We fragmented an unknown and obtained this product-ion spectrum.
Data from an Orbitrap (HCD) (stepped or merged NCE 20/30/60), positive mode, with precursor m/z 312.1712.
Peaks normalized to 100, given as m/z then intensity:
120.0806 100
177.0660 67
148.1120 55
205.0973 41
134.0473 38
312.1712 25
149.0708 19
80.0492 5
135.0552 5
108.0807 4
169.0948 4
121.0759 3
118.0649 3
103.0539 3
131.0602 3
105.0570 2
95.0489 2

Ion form [M+H]+; neutral M computed as 312.1712 - 1.0073 = 311.1639.
5 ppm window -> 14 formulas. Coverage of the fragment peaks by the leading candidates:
C11H21N9S -0.4 ppm, 81%
C9H23FN7O2P +1.4 ppm, 61%
C18H21N3O2 +1.8 ppm, 99%
C15H22FN3O3 -1.9 ppm, 99%
Equal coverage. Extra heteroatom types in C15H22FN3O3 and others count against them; C18H21N3O2 stands (+1.8 ppm, RDBE 10).
Going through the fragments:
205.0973 C11H13N2O2+, loss of C7H9N
177.0660 C9H9N2O2+, loss of C9H13N
148.1120 C10H14N+, loss of C8H8N2O2
134.0473 C7H6N2O+, loss of C11H16NO
120.0806 C8H10N+, loss of C10H12N2O2
Candidate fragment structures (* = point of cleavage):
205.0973 *CCCNc1cccc2c1NC(=O)CO2
177.0660 *CNc1cccc2c1NC(=O)CO2
148.1120 *CCCN(C)c1ccccc1
120.0806 *CN(C)c1ccccc1
We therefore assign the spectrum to c1ccc(N(C)CCCNc2cccc3c2NC(=O)CO3)cc1, a compound of formula C18H21N3O2.
